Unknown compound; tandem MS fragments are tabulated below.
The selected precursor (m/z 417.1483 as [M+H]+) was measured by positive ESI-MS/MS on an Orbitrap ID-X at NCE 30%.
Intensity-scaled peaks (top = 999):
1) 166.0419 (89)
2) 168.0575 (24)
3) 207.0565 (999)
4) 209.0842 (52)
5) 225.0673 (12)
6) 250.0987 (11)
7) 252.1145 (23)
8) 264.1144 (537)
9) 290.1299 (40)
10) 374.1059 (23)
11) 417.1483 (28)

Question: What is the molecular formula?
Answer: C21H22ClFN4O2
Question: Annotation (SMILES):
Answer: O=C(c1cc(N2CCNC2=O)ccc1F)N1CCCN(c2ccccc2Cl)CC1
